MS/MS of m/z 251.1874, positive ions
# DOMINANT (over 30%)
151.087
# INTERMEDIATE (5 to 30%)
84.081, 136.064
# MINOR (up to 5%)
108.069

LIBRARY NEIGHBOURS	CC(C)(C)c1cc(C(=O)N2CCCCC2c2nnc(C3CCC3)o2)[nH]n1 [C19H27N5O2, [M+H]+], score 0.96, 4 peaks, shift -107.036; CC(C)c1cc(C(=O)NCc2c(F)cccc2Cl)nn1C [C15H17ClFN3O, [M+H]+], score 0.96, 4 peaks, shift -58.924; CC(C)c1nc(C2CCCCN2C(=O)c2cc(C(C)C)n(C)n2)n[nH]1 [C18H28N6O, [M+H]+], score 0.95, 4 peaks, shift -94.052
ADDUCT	[M+H]+
FORMULA	C13H22N4O
DIAGNOSTIC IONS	84.081 = tetrahydropyridinium (piperidine type)
GROUPS	amide; primary amine; piperidine; pyrazole
SMILES	CC(C)c1cc(C(=O)N2CCCC(N)C2)nn1C
INSTRUMENT	Bruker timsTOF Pro 2
COLLISION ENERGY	40 eV
CCS	162.0
